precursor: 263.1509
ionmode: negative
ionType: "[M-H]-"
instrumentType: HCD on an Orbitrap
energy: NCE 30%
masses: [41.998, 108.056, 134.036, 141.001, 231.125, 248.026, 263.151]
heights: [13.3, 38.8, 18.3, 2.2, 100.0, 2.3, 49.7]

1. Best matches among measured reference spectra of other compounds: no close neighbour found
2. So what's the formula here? C13H20N4O2
3. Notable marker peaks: 41.998 = cyanate
4. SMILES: COC1(C)CCCN(C(=O)Nc2ccnnc2C)C1
